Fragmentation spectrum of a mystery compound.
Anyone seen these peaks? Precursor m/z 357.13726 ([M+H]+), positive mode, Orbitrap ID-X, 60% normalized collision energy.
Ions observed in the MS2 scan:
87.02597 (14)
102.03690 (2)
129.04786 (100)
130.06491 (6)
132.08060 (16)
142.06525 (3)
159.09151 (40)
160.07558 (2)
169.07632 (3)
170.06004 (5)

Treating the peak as [M+H]+ leaves a neutral of 357.13726 - 1.0073 = 356.1300 Da.
42 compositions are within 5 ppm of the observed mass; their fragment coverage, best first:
C13H21ClN8S +0.4 ppm, 99%
C18H20N4O2S -2.0 ppm, 99%
C11H17FN10OS +2.3 ppm, 99%
C9H22FN8O2PS -2.3 ppm, 97%
The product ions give C18H20N4O2S and C13H21ClN8S the same support; formula: C18H20N4O2S (-2.0 ppm, RDBE 11).
Main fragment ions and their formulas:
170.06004 C11H8NO+, loss of C7H13N3OS
159.09151 C10H11N2+, loss of C8H10N2O2S; tryptophan immonium
132.08060 C9H10N+, loss of C9H11N3O2S
130.06491 C9H8N+, loss of C9H13N3O2S; indolylmethyl (quinolinium)
129.04786 C5H9N2S+, loss of C13H12N2O2
Suggested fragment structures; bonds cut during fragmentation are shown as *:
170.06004 *C(=O)C(*)Cc1c[nH]c2ccccc12
159.09151 *NC(*)Cc1c[nH]c2ccccc12
132.08060 *Cc1c[nH]c2ccccc12
130.06491 *Cc1c[nH]c2ccccc12
We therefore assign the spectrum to CC(=O)NC(Cc1c[nH]c2ccccc12)C(=O)Nc1nc(C)c(C)s1, a compound of formula C18H20N4O2S.
